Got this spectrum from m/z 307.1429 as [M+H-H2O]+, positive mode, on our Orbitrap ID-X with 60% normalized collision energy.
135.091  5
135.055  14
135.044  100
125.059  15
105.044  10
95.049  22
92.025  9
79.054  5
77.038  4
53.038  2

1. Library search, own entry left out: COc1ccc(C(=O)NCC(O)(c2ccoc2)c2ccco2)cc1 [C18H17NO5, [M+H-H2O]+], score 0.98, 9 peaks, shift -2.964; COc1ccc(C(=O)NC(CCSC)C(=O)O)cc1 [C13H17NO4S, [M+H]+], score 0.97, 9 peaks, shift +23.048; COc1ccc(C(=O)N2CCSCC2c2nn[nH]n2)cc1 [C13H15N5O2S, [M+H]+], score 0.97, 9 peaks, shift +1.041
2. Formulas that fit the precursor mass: C13H21N6O2P (-0.5 ppm), C12H17FN8O2 (+1.0 ppm), C14H21ClN6O (-1.1 ppm), C19H20N2O3 (-3.7 ppm), C17H19F3N2O (+3.8 ppm); 22 CHNOPSFCl formulas within 5 ppm
3. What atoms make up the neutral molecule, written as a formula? C19H20N2O3
4. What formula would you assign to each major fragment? 135.044 C8H7O2+; 95.049 C6H7O+; 92.025 C6H4O+
5. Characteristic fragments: 135.044 = methylenedioxybenzyl or methoxybenzoyl; 77.038 = phenyl
6. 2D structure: CCC1=NN(C(=O)c2ccc(OC)cc2)C(O)(c2ccccc2)C1
